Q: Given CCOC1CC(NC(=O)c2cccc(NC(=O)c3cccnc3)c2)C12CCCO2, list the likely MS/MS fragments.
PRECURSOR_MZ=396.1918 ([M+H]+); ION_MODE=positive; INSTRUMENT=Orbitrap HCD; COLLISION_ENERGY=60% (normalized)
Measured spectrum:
strong (>30%): 106.0288 [C6H4NO+] 170.0602 197.0710 [C12H9N2O+] 225.0662 [C13H9N2O2+]
medium (5-30%): 65.0386 [C5H5+] 78.0339 [C5H4N+] 79.0542 [C6H7+] 80.0495 [C5H6N+] 81.0699 [C6H9+] 108.0808 [C7H10N+] 142.0653 169.0762 [C11H9N2+]
